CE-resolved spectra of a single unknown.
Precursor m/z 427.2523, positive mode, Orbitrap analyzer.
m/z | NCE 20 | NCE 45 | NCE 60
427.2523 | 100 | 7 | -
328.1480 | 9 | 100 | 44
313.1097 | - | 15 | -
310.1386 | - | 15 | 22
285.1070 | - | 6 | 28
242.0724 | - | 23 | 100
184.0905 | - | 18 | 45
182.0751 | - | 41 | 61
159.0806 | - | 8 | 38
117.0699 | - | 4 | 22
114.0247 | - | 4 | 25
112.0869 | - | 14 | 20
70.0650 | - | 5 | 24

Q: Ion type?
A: [M+H]+
Q: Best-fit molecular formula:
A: C24H34N4OS
Q: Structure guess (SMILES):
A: CC1CCN(Cc2csc(N3CCN(C(=O)CCCc4ccccc4)CC3)n2)CC1
Q: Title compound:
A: 1-(4-{4-[(4-METHYLPIPERIDIN-1-YL)METHYL]-1,3-THIAZOL-2-YL}PIPERAZIN-1-YL)-4-PHENYLBUTAN-1-ONE
